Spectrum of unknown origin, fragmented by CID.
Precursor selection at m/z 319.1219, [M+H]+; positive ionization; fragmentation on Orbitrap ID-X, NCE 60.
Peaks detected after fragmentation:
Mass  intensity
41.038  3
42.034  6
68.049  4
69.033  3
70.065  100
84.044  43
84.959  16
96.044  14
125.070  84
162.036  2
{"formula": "C15H18N4O2S", "smiles": "Cc1cc(OC2CCN(C(=O)Nc3cccs3)C2)nc(C)n1", "name": "3-[(2,6-dimethylpyrimidin-4-yl)oxy]-N-(thiophen-2-yl)pyrrolidine-1-carboxamide"}
